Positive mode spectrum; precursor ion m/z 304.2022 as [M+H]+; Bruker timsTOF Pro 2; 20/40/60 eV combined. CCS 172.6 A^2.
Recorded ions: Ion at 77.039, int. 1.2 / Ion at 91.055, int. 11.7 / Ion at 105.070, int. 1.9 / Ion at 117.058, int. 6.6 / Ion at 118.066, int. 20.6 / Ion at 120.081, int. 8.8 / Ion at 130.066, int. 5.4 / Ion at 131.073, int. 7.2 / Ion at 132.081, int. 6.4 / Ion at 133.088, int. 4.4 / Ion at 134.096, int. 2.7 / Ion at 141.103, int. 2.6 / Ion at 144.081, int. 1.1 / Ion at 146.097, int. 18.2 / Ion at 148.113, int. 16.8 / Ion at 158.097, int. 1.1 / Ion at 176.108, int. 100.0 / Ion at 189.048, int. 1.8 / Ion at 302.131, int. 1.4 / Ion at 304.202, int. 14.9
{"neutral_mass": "303.1947", "fragments": "176.108 C11H14NO+, 146.097 C10H12N+, 118.066 C8H8N+", "formula": "C17H25N3O2", "smiles": "CN(Cc1ccccc1N1CCOCC1)C(=O)NCC1CC1"}
